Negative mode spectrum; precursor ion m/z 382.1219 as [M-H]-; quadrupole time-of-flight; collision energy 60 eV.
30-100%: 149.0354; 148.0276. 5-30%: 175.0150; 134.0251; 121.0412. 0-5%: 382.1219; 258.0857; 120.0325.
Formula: C20H18FN3O4
Smiles: O=C(Nc1ccc2oc(=O)[nH]c2c1)C1CCN(C(=O)c2ccc(F)cc2)CC1
